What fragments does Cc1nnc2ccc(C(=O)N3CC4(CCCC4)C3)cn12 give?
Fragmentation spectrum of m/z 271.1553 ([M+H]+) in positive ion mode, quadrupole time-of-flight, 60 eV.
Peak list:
{"peakList": [[78.0341, 16], [91.0296, 11], [92.0373, 66], [93.0449, 64], [103.0295, 8], [105.0451, 28], [119.0245, 72], [120.0561, 18], [121.0400, 22], [132.0560, 100], [133.0637, 64], [134.0715, 31], [148.0505, 9], [160.0511, 9], [162.0663, 9], [189.0775, 11]]}
